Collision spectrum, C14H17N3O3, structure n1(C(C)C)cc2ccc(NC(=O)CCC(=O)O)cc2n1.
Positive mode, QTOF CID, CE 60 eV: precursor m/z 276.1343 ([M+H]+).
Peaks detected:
S (above 30% of base peak) | 80.050; 90.034; 105.045; 107.061; 117.046 [C7H5N2+]; 132.056 [C7H6N3+]; 134.072 [C7H8N3+]
M (5-30%) | 135.056
